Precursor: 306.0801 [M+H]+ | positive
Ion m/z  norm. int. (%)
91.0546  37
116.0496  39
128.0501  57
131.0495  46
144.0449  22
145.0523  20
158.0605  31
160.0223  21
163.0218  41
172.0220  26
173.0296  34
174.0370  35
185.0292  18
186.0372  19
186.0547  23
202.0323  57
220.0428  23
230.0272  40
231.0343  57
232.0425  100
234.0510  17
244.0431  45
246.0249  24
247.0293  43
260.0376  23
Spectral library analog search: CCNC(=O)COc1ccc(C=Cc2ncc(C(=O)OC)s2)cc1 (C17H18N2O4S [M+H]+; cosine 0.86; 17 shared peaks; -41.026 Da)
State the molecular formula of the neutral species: C15H15NO4S
For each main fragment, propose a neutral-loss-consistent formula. 232.0425 C12H10NO2S+; 231.0343 C12H9NO2S+; 202.0323 C11H8NOS+
Can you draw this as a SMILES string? COC(=O)c1cnc(C=Cc2ccc(OC)c(OC)c2)s1
Give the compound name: methyl 2-[2-(3,4-dimethoxyphenyl)ethenyl]-1,3-thiazole-5-carboxylate
Instrument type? Bruker timsTOF Pro 2
CE: 60 eV
Collision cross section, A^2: 175.5
